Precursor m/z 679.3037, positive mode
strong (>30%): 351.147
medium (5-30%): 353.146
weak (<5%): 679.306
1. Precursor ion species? [2M+Na]+
2. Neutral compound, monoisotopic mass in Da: 328.1569
3. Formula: C14H24N4O3S
4. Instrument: Bruker timsTOF Pro 2
5. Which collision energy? 20 eV
6. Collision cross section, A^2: 251.7
